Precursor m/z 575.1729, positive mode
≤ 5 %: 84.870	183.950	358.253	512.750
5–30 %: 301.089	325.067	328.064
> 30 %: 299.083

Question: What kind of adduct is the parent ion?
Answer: [2M+Na]+
Question: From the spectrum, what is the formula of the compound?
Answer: C14H16N2O2S
Question: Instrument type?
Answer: Bruker timsTOF Pro 2
Question: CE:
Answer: 60 eV
Question: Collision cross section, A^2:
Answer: 233.3
